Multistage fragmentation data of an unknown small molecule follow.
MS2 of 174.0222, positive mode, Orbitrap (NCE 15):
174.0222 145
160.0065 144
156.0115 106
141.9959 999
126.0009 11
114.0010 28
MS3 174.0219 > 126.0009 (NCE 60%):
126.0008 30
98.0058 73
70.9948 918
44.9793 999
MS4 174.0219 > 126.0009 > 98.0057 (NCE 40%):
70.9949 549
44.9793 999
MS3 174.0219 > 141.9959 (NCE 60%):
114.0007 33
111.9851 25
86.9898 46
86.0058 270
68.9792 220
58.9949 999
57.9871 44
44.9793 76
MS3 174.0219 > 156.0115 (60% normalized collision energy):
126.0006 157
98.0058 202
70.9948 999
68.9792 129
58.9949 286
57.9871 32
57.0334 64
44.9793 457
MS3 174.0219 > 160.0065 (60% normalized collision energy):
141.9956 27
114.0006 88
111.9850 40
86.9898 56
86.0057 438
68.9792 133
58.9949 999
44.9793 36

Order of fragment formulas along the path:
C6H8NO3S+ -(CH4O2)-> C5H4NOS+ -(CO)-> C4H4NS+
C6H8NO3S+ -(CH4O)-> C5H4NO2S+
C6H8NO3S+ -(H2O)-> C6H6NO2S+
C6H8NO3S+ -(CH2)-> C5H6NO3S+
adduct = [M+H]+
formula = C6H7NO3S
smiles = COCc1ncsc1C(=O)O
